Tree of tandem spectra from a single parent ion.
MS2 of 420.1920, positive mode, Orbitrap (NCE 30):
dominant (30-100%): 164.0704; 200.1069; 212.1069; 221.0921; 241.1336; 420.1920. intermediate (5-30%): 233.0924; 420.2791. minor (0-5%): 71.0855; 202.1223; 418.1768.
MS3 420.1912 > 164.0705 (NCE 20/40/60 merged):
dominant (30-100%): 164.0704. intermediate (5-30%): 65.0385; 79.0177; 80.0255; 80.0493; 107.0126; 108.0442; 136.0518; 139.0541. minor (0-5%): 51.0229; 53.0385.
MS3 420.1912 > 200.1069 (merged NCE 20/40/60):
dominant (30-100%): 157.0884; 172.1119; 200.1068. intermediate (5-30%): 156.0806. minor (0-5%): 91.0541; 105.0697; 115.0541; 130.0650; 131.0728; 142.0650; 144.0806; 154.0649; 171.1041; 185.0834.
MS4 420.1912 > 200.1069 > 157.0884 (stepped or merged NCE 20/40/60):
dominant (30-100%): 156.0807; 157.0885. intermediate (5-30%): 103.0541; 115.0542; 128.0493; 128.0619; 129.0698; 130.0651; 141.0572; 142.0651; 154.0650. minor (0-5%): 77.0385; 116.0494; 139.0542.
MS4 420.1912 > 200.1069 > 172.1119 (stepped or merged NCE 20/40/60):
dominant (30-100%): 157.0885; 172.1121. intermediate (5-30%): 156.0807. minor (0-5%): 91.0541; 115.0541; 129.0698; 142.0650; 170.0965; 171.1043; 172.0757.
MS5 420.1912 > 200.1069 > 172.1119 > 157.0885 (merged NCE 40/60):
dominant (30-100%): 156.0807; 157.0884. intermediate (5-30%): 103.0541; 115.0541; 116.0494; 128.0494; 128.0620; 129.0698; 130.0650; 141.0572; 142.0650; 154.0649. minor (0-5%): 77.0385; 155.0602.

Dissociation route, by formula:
C24H26N3O4+ -(C15H16N2O2)-> C9H10NO2+
C24H26N3O4+ -(C11H12N2O3)-> C13H14NO+ -(C2H3O)-> C11H11N+
C24H26N3O4+ -(C11H12N2O3)-> C13H14NO+ -(CO)-> C12H14N+ -(CH3)-> C11H11N+
What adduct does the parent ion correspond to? [M+H]+
Provide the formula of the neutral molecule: C24H25N3O4
Tentative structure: Cc1cc(C)c2[nH]c3c(c(=O)c2c1)CN(CC(=O)Nc1ccc2c(c1)OCCO2)CC3
